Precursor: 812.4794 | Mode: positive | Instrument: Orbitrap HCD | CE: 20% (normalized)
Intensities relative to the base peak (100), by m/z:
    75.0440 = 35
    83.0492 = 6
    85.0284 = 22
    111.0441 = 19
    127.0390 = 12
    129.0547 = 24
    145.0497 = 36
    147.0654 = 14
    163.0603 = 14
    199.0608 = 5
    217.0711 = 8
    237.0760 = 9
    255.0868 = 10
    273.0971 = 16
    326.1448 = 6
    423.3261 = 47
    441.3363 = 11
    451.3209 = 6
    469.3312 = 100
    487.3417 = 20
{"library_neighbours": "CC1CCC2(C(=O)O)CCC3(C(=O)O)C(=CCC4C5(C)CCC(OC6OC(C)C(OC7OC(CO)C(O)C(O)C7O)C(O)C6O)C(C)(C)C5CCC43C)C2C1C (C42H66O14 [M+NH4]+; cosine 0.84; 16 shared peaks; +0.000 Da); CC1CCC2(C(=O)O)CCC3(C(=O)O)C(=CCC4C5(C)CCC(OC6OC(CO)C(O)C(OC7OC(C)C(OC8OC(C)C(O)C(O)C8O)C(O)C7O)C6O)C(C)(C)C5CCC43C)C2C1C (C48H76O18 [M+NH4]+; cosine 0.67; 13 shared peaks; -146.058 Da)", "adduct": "[M+NH4]+", "neutral_mass": "794.4453", "formula": "C42H66O14", "precursor_ion": "C42H70NO14+", "rdbe": "10", "class": "Lipids and lipid-like molecules > Prenol lipids > Terpene glycosides", "np_class": "Terpenoids; Triterpenoids", "smiles": "CC1CCC2(C(=O)O)CCC3(C(=O)O)C(=CCC4C5(C)CCC(OC6OC(C)C(O)C(OC7OC(CO)C(O)C(O)C7O)C6O)C(C)(C)C5CCC43C)C2C1C", "name": "Quinovic acid glycoside 2", "main_genus": "Uncaria"}
